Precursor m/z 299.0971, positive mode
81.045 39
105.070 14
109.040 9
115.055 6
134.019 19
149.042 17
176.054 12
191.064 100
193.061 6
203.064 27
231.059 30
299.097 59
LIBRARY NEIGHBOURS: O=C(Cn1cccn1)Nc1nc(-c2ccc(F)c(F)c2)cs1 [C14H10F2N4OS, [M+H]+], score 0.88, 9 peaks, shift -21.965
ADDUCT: [M+H]+
FORMULA: C15H14N4OS
FRAGMENTS: 231.059 C12H11N2OS+, 191.064 C10H11N2S+, 81.045 C4H5N2+
RDBE: 11
SMILES: N(C(=O)Cn1cccn1)c1nc(-c2ccc(C)cc2)cs1
INSTRUMENT: Bruker timsTOF Pro 2
COLLISION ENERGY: stepped 20/40/60 eV
CCS: 169.4
